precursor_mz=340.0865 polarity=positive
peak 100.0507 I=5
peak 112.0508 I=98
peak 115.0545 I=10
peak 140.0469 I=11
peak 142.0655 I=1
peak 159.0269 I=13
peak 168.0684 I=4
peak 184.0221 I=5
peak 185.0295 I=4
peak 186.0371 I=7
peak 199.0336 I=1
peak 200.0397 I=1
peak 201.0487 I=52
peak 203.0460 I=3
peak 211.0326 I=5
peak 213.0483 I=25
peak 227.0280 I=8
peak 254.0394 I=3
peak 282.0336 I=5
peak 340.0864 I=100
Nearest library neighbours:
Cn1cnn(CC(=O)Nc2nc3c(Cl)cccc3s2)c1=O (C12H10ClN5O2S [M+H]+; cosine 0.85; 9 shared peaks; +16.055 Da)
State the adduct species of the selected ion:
[M+H]+
Neutral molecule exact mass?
339.0790
Which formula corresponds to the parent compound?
C16H13N5O2S
Q: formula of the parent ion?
C16H14N5O2S+
Structure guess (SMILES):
Cn1cnn(CC(=O)Nc2nc3c(ccc4ccccc43)s2)c1=O
MS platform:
Bruker timsTOF Pro 2
CE:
stepped 20/40/60 eV
Collision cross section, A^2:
175.0
